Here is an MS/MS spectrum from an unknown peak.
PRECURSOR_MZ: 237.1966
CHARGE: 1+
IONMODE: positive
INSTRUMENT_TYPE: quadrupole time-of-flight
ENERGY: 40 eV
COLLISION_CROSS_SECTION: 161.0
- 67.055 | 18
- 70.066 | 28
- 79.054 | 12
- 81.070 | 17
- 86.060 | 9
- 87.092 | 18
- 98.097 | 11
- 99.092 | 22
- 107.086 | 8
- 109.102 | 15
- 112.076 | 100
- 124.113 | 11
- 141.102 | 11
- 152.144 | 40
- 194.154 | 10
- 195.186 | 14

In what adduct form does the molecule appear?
[M+H-CH3OH]+
Neutral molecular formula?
C15H28N2O2
Output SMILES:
COC1(CN2CCN(C(C)=O)CC2)CCCCCC1
